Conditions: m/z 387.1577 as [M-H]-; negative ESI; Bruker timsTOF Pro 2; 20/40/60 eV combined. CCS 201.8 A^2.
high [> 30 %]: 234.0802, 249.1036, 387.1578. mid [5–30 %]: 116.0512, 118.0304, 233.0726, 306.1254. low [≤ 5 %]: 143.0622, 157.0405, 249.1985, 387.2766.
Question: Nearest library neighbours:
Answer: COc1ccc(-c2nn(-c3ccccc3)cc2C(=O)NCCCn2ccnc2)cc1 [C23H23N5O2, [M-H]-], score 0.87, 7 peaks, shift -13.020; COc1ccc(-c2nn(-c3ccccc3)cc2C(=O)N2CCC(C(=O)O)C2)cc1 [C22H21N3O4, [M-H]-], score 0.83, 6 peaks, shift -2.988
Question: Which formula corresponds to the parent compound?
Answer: C21H20N6O2
Question: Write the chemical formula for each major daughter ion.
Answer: 306.1254 C18H16N3O2-; 249.1036 C16H13N2O-; 233.0726 C15H9N2O-
Question: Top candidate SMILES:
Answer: COc1ccc(-c2nn(-c3ccccc3)cc2C(=O)N(C)Cc2nnc[nH]2)cc1
